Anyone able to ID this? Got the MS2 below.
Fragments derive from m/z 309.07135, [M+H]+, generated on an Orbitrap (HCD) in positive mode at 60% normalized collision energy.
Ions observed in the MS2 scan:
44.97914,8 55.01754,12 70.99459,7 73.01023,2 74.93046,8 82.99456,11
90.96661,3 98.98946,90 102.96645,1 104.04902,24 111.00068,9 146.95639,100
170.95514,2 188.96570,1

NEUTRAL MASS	308.0653
PRECURSOR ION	C14H17N2O2S2+
FRAGMENTS	146.95639 C4H3O2S2+, 104.04902 C7H6N+, 82.99456 C4H3S+
FORMULA	C14H16N2O2S2
RDBE	8
SMILES	CCCN=C(NS(=O)(=O)c1cccs1)c1ccccc1
